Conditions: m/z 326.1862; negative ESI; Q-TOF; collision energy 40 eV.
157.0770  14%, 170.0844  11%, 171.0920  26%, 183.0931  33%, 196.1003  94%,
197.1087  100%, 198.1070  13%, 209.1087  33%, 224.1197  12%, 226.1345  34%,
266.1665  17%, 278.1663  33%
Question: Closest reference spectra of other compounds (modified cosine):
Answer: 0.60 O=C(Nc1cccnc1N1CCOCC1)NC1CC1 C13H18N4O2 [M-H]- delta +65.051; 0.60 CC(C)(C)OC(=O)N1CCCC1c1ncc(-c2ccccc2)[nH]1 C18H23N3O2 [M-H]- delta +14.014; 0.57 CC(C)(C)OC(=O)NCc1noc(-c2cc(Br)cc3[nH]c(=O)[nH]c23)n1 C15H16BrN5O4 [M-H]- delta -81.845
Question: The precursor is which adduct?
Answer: [M-H]-
Question: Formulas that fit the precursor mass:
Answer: C19H25N3O2 (-3.7 ppm), C17H24F3N3 (+3.8 ppm), C14H31ClFN3S (+7.2 ppm); 25 CHNOPSFCl formulas within 10 ppm
Question: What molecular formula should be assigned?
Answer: C19H25N3O2
Question: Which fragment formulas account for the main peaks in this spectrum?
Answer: 226.1345 C14H16N3-, 209.1087 C14H13N2-, 197.1087 C13H13N2-, 196.1003 C13H12N2-, 183.0931 C12H11N2-
Question: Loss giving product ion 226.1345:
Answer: C5H8O2
Question: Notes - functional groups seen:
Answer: alcohol, tertiary amine, benzene ring, pyrrolidine, imidazole
Question: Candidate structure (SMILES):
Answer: Cc1[nH]c(C2CCCN2CC2(CO)COC2)nc1-c1ccccc1
Question: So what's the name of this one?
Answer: (3-{[2-(5-methyl-4-phenyl-1H-imidazol-2-yl)pyrrolidin-1-yl]methyl}oxetan-3-yl)methanol
